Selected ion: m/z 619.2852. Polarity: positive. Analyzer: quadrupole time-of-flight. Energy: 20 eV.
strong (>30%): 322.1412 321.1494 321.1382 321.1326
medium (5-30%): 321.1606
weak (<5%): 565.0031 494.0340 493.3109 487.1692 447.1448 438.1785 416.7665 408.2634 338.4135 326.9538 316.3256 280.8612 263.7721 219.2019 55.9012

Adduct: [2M+Na]+
Formula: C18H19FN2O
